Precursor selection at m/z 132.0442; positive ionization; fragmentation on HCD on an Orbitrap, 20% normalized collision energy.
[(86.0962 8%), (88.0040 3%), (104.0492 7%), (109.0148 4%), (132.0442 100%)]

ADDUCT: [M+H-2H2O]+
FORMULA: C8H9NO3
FRAGMENTS: 104.0492 C7H6N+
NEUTRAL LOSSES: CO (carbon monoxide) to 104.0492
RDBE: 5
SMILES: Cc1onc(C2CC2)c1C(=O)O
